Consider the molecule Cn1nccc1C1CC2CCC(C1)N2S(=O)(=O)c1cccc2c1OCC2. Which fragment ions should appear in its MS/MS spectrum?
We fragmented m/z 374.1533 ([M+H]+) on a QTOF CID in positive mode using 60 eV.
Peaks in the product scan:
68.0494	3	C4H6N+
82.0648	3	C5H8N+
83.0604	12	C4H7N2+
91.0546	14	C7H7+
95.0608	11	C5H7N2+
109.0764	14	C6H9N2+
119.0497	9	C8H7O+
123.0923	100	C7H11N2+
135.0444	4
149.1076	2	C9H13N2+
183.0109	2	C8H7O3S+
